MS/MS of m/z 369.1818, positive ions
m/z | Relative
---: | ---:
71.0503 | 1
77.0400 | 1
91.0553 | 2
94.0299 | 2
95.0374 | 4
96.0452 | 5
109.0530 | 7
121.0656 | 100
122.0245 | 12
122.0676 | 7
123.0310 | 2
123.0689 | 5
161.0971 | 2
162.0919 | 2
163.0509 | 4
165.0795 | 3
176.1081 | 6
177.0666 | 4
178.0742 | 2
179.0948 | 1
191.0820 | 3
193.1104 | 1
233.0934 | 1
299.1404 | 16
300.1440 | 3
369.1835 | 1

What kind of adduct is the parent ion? [M+H]+
MONOISOTOPIC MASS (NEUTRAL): 368.1736
Based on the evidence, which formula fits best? C21H24N2O4
Elucidated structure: c1cnc(OC2CCOC2)cc1C(=O)N(Cc1ccc(OC)cc1)C1CC1
Instrument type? Bruker timsTOF Pro 2
Which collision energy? 40 eV
CCS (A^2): 193.1
